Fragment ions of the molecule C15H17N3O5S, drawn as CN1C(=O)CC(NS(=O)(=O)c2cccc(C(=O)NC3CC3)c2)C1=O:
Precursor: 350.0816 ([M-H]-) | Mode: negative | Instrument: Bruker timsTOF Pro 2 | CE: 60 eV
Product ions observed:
79.9803(1.000) H2NO2S- / 92.0500(0.106) C6H6N- / 130.0283(0.622) / 133.0540(0.104) C8H7NO- / 148.0809(0.107) / 156.0139(0.109) C6H6NO2S- / 160.0782(0.272) C10H10NO- / 224.0380(0.105) C10H10NO3S-
CCS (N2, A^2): 196.0
